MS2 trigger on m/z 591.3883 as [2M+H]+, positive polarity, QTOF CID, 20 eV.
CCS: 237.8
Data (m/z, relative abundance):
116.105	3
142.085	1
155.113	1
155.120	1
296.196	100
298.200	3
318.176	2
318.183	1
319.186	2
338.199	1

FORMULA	C15H25N3O3
FRAGMENTS	296.196 C15H26N3O3+
SMILES	Cc1noc(C)c1C(C)CNC(=O)NC1CCCOCC1
NAME	3-[2-(3,5-dimethyl-1,2-oxazol-4-yl)propyl]-1-(oxepan-4-yl)urea
